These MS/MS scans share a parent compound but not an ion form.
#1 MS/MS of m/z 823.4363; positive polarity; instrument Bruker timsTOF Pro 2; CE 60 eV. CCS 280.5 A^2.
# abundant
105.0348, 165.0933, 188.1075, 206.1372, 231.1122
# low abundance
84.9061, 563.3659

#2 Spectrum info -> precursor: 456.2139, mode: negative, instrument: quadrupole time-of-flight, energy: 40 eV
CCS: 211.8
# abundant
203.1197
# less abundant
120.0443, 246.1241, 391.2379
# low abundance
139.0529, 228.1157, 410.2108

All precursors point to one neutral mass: 411.2145 from 823.4363 as [2M+H]+; 411.2157 from 456.2139 as [M+HCOO]-.
FORMULA: C23H29N3O4
FRAGMENTS: from the [2M+H]+ precursor, 231.1122 C13H15N2O2+, 188.1075 C12H14NO+, 105.0348 C7H5O+
SMILES: COc1ccc(CCNC(=O)NC2CCN(C(=O)c3ccccc3)CC2)cc1OC
